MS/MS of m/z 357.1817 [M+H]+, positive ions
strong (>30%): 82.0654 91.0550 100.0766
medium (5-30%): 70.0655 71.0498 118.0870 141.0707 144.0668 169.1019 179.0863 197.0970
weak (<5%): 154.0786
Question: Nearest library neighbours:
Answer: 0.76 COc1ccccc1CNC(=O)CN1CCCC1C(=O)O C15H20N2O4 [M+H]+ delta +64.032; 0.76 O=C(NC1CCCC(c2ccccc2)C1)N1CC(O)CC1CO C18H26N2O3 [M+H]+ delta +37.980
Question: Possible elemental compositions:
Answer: C20H24N2O4 (+2.3 ppm), C20H24F4O (-5.3 ppm), C20H25ClN4 (-6.6 ppm), C19H27F2O2P (+7.7 ppm), C14H29ClN2O6 (+8.4 ppm); 58 CHNOPSFCl formulas within 10 ppm
Question: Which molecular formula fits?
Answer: C20H24N2O4
Question: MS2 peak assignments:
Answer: 118.0870 C5H12NO2+; 100.0766 C5H10NO+; 91.0550 C7H7+; 82.0654 C5H8N+; 70.0655 C4H8N+
Question: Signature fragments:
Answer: 91.0550 = benzyl/tropylium; 70.0655 = pyrrolinium (proline/pyrrolidine immonium)
Question: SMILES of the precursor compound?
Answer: O=C(NCc1cccc(OCc2ccccc2)c1)N1CCC(O)(CO)C1
Question: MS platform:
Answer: Bruker timsTOF Pro 2
Question: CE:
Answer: 40 eV
Question: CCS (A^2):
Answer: 186.6
